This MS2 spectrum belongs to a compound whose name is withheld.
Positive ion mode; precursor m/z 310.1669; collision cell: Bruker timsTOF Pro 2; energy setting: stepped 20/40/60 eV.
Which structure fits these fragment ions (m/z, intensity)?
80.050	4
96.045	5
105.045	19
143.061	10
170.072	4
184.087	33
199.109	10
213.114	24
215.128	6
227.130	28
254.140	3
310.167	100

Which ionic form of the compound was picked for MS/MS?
[M+H]+
Monoisotopic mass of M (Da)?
309.1590
Identify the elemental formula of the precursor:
C17H20N5O+
Major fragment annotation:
227.130 C13H15N4+, 215.128 C12H15N4+, 213.114 C12H13N4+, 184.087 C11H10N3+, 105.045 C6H5N2+
So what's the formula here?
C17H19N5O
Which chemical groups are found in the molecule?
aniline nitrogen; pyridine; pyrimidine
Structure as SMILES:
Cc1cc(CN(C)c2nc(-c3cccnc3)nc(C)c2C)no1
Identified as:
N,5,6-trimethyl-N-[(5-methyl-1,2-oxazol-3-yl)methyl]-2-(pyridin-3-yl)pyrimidin-4-amine
